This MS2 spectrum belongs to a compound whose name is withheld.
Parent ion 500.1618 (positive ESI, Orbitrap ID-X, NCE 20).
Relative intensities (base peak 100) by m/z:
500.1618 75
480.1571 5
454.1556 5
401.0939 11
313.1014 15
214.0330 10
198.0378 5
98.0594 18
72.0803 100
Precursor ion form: [M+H]+. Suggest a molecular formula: C23H25F4N3O3S. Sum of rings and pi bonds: 11. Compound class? Carboxylic acids and derivatives / Amino acids, peptides, and analogues. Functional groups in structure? amide; secondary amine; sulfonamide; benzene ring; pyrrolidine; trifluoromethyl; aryl fluoride. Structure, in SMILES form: O=C(C(Cc1cccc(C(F)(F)F)c1)NS(=O)(=O)c1cc(F)c2c(c1)CCNC2)N1CCCC1. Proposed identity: PFI-2.
